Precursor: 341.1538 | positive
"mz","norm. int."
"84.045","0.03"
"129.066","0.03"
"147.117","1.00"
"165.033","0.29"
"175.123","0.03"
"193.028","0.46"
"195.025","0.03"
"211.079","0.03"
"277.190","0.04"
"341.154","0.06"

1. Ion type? [M+H]+
2. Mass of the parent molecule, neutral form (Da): 340.1457
3. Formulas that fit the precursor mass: C16H22ClFN4O (-0.3 ppm), C9H21F5N6S (-1.0 ppm), C16H24N2O4S (+2.5 ppm), C16H25ClN4S (-6.8 ppm), C13H20N6O5 (-8.8 ppm); 59 CHNOPSFCl formulas within 10 ppm
4. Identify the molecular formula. C16H24N2O4S
5. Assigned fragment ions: 147.117 C11H15+; 129.066 C5H9N2O2+
6. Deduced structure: C1C(C(N)=O)OCCN1S(=O)(=O)c1c(C)c(C)c(C)c(C)c1C
7. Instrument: Bruker timsTOF Pro 2
8. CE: 20 eV
9. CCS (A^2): 173.6
